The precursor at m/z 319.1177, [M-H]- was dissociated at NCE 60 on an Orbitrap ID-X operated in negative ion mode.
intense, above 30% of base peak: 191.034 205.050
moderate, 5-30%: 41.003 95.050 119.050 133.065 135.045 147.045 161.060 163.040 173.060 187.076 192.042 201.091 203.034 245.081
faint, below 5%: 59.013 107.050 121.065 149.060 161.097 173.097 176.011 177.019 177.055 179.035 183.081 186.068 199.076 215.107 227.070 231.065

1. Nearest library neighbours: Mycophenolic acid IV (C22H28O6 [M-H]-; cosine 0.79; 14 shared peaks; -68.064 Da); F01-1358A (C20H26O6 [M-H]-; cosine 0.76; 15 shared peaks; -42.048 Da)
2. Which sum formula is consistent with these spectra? C17H20O6
3. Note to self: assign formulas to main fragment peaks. 245.081 C14H13O4-; 205.050 C11H9O4-; 201.091 C13H13O2-; 191.034 C10H7O4-; 187.076 C12H11O2-; 173.060 C11H9O2-; 161.060 C10H9O2-; 133.065 C9H9O-
4. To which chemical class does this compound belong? Isocoumarans / Isobenzofuranones
5. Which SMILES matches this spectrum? COc1c(C)c2c(c(O)c1CC=C(C)CCC(=O)O)C(=O)OC2
6. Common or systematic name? mycophenolic acid
7. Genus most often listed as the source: Penicillium
